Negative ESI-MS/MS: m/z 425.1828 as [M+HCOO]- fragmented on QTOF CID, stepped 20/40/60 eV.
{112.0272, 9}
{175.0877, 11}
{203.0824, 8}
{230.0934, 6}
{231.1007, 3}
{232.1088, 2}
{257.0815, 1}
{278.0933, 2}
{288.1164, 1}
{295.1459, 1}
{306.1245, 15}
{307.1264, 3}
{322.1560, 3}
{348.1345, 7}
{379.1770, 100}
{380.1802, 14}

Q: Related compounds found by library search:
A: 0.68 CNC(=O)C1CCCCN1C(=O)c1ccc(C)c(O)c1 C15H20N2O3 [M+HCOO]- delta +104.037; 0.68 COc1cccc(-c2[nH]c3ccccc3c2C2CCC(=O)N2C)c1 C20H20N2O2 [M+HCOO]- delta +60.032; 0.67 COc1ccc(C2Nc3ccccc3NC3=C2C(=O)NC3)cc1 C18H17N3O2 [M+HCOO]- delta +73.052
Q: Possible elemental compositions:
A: C21H24N4O3 (-0.6 ppm), C13H26ClFN8O2 (-1.4 ppm), C20H29ClN2O3 (-5.5 ppm), C13H29ClN8OS (-7.3 ppm), C17H30ClFN2O4 (-8.5 ppm); 71 CHNOPSFCl formulas within 10 ppm
Q: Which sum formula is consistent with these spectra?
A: C21H24N4O3
Q: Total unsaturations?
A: 12
Q: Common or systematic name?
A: 2-[N-benzyl-1-(1-methyl-4-oxo-2,3,4,5-tetrahydro-1H-1,5-benzodiazepin-7-yl)formamido]-N-methylacetamide
Q: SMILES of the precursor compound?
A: c1cccc(CN(CC(=O)NC)C(=O)c2ccc3c(c2)NC(=O)CCN3C)c1
